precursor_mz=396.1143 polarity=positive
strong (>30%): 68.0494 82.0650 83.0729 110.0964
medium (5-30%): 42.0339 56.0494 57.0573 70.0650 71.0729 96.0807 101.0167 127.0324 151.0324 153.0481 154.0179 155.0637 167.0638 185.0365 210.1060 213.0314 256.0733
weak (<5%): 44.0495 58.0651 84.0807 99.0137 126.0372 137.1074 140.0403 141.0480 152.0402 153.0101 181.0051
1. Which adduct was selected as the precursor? [M+H]+
2. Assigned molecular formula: C18H22ClN3O3S
3. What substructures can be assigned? ester, methoxy, tertiary amine, benzene ring, piperidine, aryl chloride
4. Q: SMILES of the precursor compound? COC(=O)c1ccc(OCCN2CCCC(c3nnc(C)s3)C2)c(Cl)c1
5. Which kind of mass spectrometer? Orbitrap ID-X
6. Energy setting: NCE 60
